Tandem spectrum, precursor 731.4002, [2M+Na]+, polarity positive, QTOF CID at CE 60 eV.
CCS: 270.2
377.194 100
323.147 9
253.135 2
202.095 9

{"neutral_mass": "354.2056", "formula": "C20H26N4O2", "fragments": "377.194 C20H26N4NaO2+; 323.147 C16H20N4NaO2+; 202.095 C9H13N3NaO+", "rdbe": "10", "smiles": "CCc1[nH]ccc1C(=O)N1CC2CCCC2(c2nc(CC3CC3)no2)C1"}
